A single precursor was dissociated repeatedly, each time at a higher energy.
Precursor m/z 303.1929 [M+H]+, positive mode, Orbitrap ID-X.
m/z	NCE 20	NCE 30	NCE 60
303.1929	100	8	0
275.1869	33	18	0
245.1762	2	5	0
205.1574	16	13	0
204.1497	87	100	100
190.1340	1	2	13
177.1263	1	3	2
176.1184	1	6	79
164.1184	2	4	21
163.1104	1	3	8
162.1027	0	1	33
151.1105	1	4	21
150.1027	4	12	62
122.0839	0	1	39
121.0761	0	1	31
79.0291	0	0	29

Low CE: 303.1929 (C15H23N6O+) most intense. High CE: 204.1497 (C12H18N3+) most intense.
Formula: C15H22N6O
Name: (1-{1-[2-(propan-2-yl)pyrimidin-4-yl]piperidin-3-yl}-1H-1,2,3-triazol-4-yl)methanol
Smiles: CC(C)c1nccc(N2CCCC(n3cc(CO)nn3)C2)n1
